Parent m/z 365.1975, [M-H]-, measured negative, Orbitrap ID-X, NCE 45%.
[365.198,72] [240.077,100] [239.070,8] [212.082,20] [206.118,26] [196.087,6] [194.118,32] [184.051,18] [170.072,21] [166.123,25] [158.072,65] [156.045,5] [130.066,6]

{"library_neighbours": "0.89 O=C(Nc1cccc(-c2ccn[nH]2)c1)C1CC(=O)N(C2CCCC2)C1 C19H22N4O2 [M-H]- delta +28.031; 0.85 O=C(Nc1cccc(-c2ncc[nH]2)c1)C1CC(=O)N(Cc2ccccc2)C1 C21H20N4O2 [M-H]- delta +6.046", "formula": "C21H26N4O2", "smiles": "CC1CCC(N2CC(C(=O)Nc3cn[nH]c3-c3ccccc3)CC2=O)CC1"}
